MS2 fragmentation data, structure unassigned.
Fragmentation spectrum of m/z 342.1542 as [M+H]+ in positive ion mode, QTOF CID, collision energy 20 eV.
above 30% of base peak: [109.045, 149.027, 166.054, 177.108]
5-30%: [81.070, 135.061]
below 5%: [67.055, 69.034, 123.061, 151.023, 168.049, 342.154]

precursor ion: C17H25FNO3S+
fragments: 177.108 C12H14F+, 166.054 C5H12NO3S+, 149.027 C5H9O3S+, 135.061 C9H8F+, 109.045 C7H6F+, 81.070 C6H9+
diagnostic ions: 109.045 = fluorobenzyl
formula: C17H24FNO3S
groups: amide, benzene ring, aryl fluoride
smiles: CC(CS(C)(=O)=O)C(=O)NC(c1ccccc1F)C1CCCC1
